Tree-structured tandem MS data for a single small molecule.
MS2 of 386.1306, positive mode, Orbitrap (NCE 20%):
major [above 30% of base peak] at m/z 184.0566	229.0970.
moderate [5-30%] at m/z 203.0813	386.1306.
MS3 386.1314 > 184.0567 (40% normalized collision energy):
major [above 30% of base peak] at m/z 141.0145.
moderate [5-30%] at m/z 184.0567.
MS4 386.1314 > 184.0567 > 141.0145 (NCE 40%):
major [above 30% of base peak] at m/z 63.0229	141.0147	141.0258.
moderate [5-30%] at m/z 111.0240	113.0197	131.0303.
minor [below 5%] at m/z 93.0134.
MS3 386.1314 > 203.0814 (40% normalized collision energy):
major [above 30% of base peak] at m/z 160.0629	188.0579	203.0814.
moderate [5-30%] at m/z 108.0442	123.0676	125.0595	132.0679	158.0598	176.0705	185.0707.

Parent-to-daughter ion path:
C20H18F2N3O3+ -(C11H10N2O2)-> C9H8F2NO+ -(C2H5N)-> C7H3F2O+
C20H18F2N3O3+ -(C9H7F2NO)-> C11H11N2O2+
1. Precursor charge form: [M+H]+
2. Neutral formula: C20H17F2N3O3
3. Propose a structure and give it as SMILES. COc1ccc(-c2ccc(=O)n(CCNC(=O)c3c(F)cccc3F)n2)cc1
